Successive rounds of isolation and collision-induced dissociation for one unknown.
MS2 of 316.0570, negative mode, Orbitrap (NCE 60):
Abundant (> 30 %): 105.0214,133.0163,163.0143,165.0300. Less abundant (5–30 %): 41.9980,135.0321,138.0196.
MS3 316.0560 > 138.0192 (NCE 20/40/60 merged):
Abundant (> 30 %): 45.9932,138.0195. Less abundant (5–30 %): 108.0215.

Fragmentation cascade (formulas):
C14H10N3O6- -(C8H6N2O3)-> C6H4NO3-
1. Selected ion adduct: [M-H]-
2. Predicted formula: C14H11N3O6
3. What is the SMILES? O=C(NN=Cc1ccc(O)c([N+](=O)[O-])c1)c1cc(O)cc(O)c1
4. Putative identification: Neuraminidase-IN-1
